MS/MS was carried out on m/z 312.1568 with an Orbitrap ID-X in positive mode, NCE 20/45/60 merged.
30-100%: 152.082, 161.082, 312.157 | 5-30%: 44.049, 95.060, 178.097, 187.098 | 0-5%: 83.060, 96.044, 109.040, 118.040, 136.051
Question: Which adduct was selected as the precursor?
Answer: [M+H]+
Question: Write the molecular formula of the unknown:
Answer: C15H17N7O
Question: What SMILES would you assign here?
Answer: COc1ccnc(N2CCN(c3ncnc4[nH]ccc34)CC2)n1
